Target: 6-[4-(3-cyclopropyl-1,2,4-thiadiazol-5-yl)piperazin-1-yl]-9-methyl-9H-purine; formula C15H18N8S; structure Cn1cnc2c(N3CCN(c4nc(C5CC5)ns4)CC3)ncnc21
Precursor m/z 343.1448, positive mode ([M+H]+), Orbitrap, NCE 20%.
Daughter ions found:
Mass  norm. int.  label
176.0932  0.13  C8H10N5+
259.0762  0.03
343.1447  1.00  C15H19N8S+
